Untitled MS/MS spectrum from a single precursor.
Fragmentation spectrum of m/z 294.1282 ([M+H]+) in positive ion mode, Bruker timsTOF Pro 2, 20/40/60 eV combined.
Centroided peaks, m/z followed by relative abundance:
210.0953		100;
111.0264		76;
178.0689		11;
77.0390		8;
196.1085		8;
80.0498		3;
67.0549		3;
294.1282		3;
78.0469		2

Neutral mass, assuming [M+H]+: 294.1282 - 1.0073 = 293.1209 Da.
Of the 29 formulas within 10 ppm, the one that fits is C14H19N3O2S (+3.8 ppm, RDBE 7).
What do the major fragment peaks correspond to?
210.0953 C11H16NOS+, loss of C3H4N2O
196.1085 C9H14N3O2+, loss of C5H6S
178.0689 C10H12NS+, loss of C4H8N2O2
111.0264 C6H7S+, loss of C8H13N3O2
80.0498 C5H6N+, loss of C9H14N2O2S
So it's COC1CC(c2nc(C)no2)N(CCc2cccs2)C1, which fits C14H19N3O2S.
